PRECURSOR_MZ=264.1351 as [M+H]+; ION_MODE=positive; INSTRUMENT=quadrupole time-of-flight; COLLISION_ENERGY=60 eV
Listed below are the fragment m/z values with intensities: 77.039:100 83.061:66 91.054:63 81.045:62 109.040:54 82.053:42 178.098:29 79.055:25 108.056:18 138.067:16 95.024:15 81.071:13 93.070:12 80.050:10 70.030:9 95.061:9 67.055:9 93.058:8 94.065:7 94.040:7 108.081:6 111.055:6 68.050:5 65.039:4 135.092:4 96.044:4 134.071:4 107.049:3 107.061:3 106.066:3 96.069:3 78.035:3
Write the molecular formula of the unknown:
C13H17N3O3
Predicted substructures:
carboxylic acid, amide, pyrrolidine, imidazole
Elucidated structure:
Cn1cncc1C(=O)N1CC(C(=O)O)C(C2CC2)C1
